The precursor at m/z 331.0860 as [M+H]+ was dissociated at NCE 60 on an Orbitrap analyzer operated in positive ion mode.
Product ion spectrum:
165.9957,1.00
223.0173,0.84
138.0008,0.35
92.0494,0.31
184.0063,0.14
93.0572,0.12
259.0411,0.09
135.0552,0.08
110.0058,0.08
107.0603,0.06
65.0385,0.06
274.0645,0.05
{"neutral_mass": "330.0787", "precursor_ion": "C15H15N4O3S+", "fragments": "223.0173 C9H7N2O3S+, 165.9957 C7H4NO2S+, 92.0494 C6H6N+", "formula": "C15H14N4O3S", "rdbe": "11", "groups": "amide; pyridine; thiophene; pyrimidine", "name": "1,3-dimethyl-2,4-dioxo-N-(pyridin-3-ylmethyl)-1,2,3,4-tetrahydrothieno[2,3-d]pyrimidine-6-carboxamide", "smiles": "Cn1c(=O)c2cc(C(=O)NCc3cccnc3)sc2n(C)c1=O"}
